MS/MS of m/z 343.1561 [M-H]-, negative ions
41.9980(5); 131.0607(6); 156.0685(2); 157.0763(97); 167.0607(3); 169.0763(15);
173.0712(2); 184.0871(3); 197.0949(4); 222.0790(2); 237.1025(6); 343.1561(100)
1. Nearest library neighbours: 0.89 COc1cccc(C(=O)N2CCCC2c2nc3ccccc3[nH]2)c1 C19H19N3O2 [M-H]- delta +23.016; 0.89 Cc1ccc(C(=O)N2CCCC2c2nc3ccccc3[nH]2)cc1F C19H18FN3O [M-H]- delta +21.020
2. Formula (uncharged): C21H20N4O
3. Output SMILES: c12ccccc1nc(C1CCCN1C(=O)c1cn(C)c3ccccc13)[nH]2
4. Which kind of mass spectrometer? Orbitrap ID-X
5. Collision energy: stepped or merged NCE 20/45/60
